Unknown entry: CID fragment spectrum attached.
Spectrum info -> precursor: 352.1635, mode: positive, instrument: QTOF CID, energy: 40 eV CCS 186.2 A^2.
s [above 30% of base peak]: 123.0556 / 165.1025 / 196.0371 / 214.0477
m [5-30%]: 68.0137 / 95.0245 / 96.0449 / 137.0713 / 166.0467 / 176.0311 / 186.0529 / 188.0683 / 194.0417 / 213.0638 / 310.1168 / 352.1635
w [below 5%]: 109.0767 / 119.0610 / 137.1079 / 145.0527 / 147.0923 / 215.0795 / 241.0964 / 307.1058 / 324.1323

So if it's [M+H]+, the molecule itself is 352.1635 - 1.0073 = 351.1562 Da.
Formula: C18H20F3N3O, +1.1 ppm, RDBE 9 (one of 53 candidates at 10 ppm).
Candidate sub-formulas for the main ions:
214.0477 C10H7F3NO+, loss of C8H14N2
196.0371 C10H5F3N+, loss of C8H16N2O
186.0529 C9H7F3N+, loss of C9H14N2O
166.0467 C9H6F2N+, loss of C9H15FN2O
165.1025 C9H13N2O+, loss of C9H8F3N
137.0713 C7H9N2O+, loss of C11H12F3N
123.0556 C6H7N2O+, loss of C12H14F3N
Compound: CCn1cc(C(=O)N2CCc3c2cccc3C(F)(F)F)c(C(C)C)n1; Formula: C18H20F3N3O
